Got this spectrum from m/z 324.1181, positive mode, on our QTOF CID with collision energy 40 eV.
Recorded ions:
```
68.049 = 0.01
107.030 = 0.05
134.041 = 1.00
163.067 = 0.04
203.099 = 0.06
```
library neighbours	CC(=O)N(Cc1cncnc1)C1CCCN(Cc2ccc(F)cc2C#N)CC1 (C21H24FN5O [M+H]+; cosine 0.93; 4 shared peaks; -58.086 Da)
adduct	[M+H]+
formula	C15H18FN3O2S
precursor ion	C15H19FN3O2S+
fragments	203.099 C12H12FN2+, 163.067 C9H8FN2+, 134.041 C8H5FN+, 107.030 C7H4F+
rdbe	8
smiles	C1C(S(=O)(=O)NC2CC2)CCN1Cc1ccc(C#N)cc1F
